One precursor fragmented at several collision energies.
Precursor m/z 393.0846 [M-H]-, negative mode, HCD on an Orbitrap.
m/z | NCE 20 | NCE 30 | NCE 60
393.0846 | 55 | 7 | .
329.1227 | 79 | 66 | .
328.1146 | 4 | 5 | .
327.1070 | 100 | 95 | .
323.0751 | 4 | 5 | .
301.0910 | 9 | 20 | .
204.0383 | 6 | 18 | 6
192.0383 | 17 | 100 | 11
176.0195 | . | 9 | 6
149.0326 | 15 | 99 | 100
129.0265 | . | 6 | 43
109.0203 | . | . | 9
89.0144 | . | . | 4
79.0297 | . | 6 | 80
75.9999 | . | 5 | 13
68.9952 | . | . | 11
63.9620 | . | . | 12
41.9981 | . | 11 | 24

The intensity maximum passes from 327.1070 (C14H14F3N4O2-) at low energy to 149.0326 (C5H4F3N2-) at high energy.
Formula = C14H17F3N4O4S
Smiles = CNC(=O)C1CCS(=O)(=O)C12CN(C(=O)c1n[nH]c(C(F)(F)F)c1C)C2
